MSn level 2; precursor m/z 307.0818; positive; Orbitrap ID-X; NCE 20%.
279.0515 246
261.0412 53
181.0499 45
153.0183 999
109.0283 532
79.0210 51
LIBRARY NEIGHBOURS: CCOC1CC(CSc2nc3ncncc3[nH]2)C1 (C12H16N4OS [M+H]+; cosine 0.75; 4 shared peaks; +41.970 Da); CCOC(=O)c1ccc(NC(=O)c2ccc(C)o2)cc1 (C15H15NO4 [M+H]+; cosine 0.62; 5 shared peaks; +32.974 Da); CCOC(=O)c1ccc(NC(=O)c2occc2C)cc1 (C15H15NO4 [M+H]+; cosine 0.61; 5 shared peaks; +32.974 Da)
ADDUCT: [M+H]+
NEUTRAL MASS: 306.0740
FORMULA: C15H14O7
FRAGMENTS: 279.0515 C13H11O7+, 153.0183 C7H5O4+, 109.0283 C6H5O2+
SMILES: CCOC(=O)c1ccc(CC(=O)c2ccc(O)c(O)c2O)o1
